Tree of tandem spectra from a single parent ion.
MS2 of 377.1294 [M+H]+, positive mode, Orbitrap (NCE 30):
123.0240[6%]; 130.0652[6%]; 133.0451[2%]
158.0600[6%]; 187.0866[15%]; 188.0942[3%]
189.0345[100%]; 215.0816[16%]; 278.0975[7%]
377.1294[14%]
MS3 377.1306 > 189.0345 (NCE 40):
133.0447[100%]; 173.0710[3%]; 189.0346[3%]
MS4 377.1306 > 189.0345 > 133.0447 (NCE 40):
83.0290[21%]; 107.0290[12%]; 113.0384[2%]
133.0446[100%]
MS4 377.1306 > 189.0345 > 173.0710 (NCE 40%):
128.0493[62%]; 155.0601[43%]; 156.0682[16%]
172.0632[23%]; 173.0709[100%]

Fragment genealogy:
C22H18FN2O3+ -(C11H12N2O)-> C11H6FO2+ -(C2O2)-> C9H6F+
Question: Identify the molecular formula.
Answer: C22H17FN2O3
Question: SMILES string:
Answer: CN(Cc1cc(=O)[nH]c2ccccc12)C(=O)c1ccc(-c2ccc(F)cc2)o1
